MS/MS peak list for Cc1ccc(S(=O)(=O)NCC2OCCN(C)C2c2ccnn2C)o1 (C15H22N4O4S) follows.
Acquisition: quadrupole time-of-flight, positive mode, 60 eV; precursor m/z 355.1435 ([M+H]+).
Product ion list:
- Large [>30%]: 125.0713, 97.0290
- Medium [5-30%]: 112.0760, 95.0609, 96.0686, 144.9959, 123.0557, 109.0764
Ion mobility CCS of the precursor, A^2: 182.5
